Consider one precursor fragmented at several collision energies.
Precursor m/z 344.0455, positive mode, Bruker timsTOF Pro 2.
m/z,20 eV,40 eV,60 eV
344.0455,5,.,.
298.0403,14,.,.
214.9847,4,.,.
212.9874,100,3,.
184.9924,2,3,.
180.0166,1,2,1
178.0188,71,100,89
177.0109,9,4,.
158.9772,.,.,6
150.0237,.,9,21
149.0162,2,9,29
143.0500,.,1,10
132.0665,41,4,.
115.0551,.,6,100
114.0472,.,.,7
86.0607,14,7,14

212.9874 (C10H7Cl2O+) rules the low-energy spectrum, and 115.0551 (C9H7+) rules the high-energy one.
- Which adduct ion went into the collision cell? [M+H]+
- Fragment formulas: 298.0403 C14H14Cl2NO2+, 212.9874 C10H7Cl2O+, 150.0237 C9H7Cl+, 149.0162 C9H6Cl+, 143.0500 C10H7O+, 132.0665 C5H10NO3+, 115.0551 C9H7+, 86.0607 C4H8NO+
- Neutral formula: C15H15Cl2NO4
- What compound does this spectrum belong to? 4-[2-(3,4-dichlorophenyl)cyclopropanecarbonyl]morpholine-3-carboxylic acid
- Write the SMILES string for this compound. O=C(O)C1COCCN1C(=O)C1CC1c1ccc(Cl)c(Cl)c1
